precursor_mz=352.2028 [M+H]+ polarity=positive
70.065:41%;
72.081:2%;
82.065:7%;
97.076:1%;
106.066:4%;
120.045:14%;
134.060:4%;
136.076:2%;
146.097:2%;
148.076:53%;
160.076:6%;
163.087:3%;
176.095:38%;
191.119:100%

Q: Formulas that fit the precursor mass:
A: C14H25N9S (+0.5 ppm), C12H27FN7O2P (+2.1 ppm), C21H25N3O2 (+2.4 ppm), C15H27F2N3O4 (-4.1 ppm); 31 CHNOPSFCl formulas within 10 ppm
Q: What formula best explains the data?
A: C21H25N3O2
Q: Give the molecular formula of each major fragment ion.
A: 191.119 C11H15N2O+, 176.095 C10H12N2O+, 148.076 C9H10NO+, 120.045 C7H6NO+, 70.065 C4H8N+
Q: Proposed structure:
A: O=C(CN1CCN(c2ccccc2O)CC1)N1CCCc2ccccc21
Q: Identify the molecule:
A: 2-[4-(2-hydroxyphenyl)piperazin-1-yl]-1-(1,2,3,4-tetrahydroquinolin-1-yl)ethan-1-one
Q: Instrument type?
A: Bruker timsTOF Pro 2
Q: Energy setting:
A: 40 eV
Q: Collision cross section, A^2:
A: 191.5
